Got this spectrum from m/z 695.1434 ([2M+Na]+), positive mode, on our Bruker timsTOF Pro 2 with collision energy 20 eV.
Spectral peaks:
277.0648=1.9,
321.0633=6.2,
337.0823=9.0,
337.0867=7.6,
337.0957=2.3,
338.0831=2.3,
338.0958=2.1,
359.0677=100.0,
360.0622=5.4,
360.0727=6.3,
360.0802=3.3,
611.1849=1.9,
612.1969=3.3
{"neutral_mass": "336.0780", "formula": "C15H16N2O5S"}
